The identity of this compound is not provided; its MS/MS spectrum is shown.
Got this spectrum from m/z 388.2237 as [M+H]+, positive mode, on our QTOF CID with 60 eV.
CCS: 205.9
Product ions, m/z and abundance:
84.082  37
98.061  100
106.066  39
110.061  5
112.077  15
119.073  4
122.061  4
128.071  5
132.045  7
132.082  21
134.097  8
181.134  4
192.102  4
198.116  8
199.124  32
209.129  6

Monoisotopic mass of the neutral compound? 387.2158
Elemental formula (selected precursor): C21H30N3O4+
Formula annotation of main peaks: 106.066 C7H8N+; 98.061 C5H8NO+; 84.082 C5H10N+
m/z 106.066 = C7H8N+
Precursor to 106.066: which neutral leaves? C14H22N2O4
Class-specific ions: 84.082 = tetrahydropyridinium (piperidine type)
Empirical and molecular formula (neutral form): C21H29N3O4
Sum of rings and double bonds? 9
functional_groups: carboxylic acid, amide, urea, benzene ring, piperidine, pyrrolidine
Write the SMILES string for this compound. CC(Cc1ccc(NC(=O)C2CCCN(C(=O)N3CCCC3)C2)cc1)C(=O)O
